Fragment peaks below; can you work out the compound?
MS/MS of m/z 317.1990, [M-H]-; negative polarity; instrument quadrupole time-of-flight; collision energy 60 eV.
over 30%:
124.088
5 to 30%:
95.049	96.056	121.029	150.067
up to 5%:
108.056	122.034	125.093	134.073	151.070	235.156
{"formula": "C17H26N4O2", "smiles": "CCCc1cc(NC(=O)C2CCCCN2C(=O)C2CC2C)n[nH]1"}
